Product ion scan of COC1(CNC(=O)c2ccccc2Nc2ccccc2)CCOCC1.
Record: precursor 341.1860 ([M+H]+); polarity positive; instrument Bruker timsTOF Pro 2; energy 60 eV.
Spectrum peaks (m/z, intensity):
166.0659 : 3 <C12H8N+>; 167.0736 : 67 <C12H9N+>;
178.0659 : 5 <C13H8N+>; 195.0686 : 16 <C13H9NO+>;
196.0766 : 100 <C13H10NO+>
Collision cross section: 181.6
